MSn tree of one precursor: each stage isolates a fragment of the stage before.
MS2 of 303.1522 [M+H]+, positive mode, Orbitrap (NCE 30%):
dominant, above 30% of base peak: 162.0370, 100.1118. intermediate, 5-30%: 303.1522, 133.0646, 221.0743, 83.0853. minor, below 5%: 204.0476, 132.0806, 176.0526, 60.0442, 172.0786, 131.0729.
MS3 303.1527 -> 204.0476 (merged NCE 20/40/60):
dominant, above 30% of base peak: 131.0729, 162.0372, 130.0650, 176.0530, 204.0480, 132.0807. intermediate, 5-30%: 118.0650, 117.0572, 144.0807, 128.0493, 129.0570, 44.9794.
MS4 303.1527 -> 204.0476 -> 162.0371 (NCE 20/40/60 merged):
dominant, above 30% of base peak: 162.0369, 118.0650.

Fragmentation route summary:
C17H23N2OS+ -(C6H13N)-> C11H10NOS+ -(C2H2O)-> C9H8NS+
Question: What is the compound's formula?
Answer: C17H22N2OS
Question: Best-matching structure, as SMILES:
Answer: Cn1cc(SCC(=O)NC2CCCCC2)c2ccccc21
